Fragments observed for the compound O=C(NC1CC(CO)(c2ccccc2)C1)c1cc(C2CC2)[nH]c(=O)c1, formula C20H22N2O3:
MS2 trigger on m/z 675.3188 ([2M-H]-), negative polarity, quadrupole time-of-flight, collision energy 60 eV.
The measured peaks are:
134.061;18(C8H8NO-) 177.067;12(C9H9N2O2-) 203.083;37(C11H11N2O2-) 307.145;100(C19H19N2O2-) 337.156;35(C20H21N2O3-)
Collision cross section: 264.5
